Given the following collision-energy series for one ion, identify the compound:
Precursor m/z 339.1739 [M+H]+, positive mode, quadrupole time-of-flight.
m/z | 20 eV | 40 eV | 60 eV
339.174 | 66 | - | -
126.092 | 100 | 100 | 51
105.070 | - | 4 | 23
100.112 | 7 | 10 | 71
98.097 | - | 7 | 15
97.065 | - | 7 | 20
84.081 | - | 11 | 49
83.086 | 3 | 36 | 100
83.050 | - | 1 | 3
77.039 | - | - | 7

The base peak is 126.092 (C7H12NO+) when the collision energy is low and 83.086 (C6H11+) when it is high.
Peak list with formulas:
126.092 C7H12NO+; 105.070 C8H9+; 100.112 C6H14N+; 98.097 C6H12N+; 97.065 C6H9O+; 84.081 C5H10N+; 83.086 C6H11+
Molecular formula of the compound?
C17H26N2O3S
Putative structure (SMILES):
CC1CCN(C(=O)NCCS(=O)(=O)CCc2ccccc2)CC1
